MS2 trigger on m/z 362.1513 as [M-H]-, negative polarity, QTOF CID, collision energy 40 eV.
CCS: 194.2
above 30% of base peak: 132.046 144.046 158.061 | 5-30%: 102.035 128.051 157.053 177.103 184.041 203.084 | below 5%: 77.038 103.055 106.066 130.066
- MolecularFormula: C21H21N3O3
- 2D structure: CCNC(=O)c1ccc(C)c(NC(=O)Cn2ccc(=O)c3ccccc32)c1
